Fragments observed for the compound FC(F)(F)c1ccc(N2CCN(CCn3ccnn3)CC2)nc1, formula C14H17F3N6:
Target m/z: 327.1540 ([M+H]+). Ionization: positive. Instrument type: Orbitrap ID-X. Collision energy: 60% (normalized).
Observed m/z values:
strong (>30%): 215.0791
medium (5-30%): 189.0634 187.0478 164.0318 70.0650
weak (<5%): 229.0823 214.0587 200.0555 163.0478 68.0493
